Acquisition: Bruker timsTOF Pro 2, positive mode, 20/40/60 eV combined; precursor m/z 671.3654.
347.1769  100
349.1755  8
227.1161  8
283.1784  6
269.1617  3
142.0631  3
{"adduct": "[2M+Na]+", "formula": "C17H28N2O2S", "fragments": "283.1784 C16H24N2NaO+, 227.1161 C12H16N2NaO+", "rdbe": "5", "smiles": "Cc1cccc(C(NC(=O)NC(C)CS(C)=O)C(C)(C)C)c1"}
